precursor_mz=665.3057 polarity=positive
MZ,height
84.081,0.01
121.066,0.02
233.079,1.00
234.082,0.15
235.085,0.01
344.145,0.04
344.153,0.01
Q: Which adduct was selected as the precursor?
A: [2M+Na]+
Q: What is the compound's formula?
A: C17H23NO5
Q: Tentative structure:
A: COc1cccc(COC(C)C(=O)N2CCCCC2C(=O)O)c1
Q: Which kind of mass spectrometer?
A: Bruker timsTOF Pro 2
Q: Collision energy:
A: 60 eV
Q: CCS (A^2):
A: 241.8
